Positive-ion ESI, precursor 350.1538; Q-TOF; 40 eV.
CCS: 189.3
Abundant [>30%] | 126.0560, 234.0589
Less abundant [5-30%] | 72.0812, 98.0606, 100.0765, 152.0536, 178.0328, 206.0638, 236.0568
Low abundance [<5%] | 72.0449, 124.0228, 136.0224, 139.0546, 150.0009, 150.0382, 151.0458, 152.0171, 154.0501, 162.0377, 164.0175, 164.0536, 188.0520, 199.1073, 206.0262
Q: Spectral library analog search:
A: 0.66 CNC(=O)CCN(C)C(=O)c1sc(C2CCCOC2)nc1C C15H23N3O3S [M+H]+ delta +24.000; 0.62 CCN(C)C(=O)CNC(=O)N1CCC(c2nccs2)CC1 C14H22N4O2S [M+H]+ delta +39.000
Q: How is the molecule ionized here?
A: [M+H]+
Q: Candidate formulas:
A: C17H23N3O3S (+1.5 ppm), C15H28NO4PS (-3.3 ppm), C16H28ClNO3S (-3.8 ppm), C9H22ClF2N7O3 (+7.0 ppm), C14H24ClF4NO2 (+9.6 ppm); 61 CHNOPSFCl formulas within 10 ppm
Q: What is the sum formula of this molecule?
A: C17H23N3O3S
Q: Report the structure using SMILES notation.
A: CCNC(=O)C(C)NC(=O)CCC(=O)N1CCSc2ccccc21
